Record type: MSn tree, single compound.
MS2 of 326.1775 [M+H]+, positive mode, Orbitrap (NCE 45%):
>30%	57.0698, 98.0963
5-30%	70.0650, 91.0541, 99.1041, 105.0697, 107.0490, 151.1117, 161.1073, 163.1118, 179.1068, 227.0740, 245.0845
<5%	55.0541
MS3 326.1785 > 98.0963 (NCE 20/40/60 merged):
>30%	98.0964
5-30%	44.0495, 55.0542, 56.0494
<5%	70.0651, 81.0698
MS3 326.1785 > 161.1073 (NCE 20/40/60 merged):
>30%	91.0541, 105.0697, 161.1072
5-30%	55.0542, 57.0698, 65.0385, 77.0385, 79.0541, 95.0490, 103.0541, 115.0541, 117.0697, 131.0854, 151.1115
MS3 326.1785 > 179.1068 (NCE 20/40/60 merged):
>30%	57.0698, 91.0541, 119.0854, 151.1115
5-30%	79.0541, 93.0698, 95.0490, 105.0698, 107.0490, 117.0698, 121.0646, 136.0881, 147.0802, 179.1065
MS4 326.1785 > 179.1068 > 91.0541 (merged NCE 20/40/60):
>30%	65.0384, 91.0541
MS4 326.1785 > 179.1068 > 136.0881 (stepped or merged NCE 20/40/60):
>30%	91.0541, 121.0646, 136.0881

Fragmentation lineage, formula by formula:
C17H28NO3S+ -(C11H16O3S)-> C6H12N+
FORMULA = C17H27NO3S
SMILES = COc1ccc(S(=O)(=O)N2CCCCCC2)cc1C(C)(C)C
